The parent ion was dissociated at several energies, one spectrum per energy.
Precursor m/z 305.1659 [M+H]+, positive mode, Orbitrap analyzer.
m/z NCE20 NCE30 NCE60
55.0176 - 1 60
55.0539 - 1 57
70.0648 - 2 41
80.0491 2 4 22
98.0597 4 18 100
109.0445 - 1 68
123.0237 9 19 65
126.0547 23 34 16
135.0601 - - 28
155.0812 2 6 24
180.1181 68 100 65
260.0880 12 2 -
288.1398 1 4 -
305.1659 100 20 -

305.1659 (C17H22FN2O2+) dominates at low energy and 98.0597 (C5H8NO+) at high energy.
Assign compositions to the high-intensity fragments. 180.1181 C11H15FN+, 155.0812 C7H11N2O2+, 135.0601 C9H8F+, 126.0547 C6H8NO2+, 109.0445 C7H6F+, 98.0597 C5H8NO+, 80.0491 C5H6N+, 70.0648 C4H8N+
Top-ranked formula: C17H21FN2O2
Structural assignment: O=C1CC(C(=O)N2CCC(Cc3ccc(F)cc3)C2)CCN1
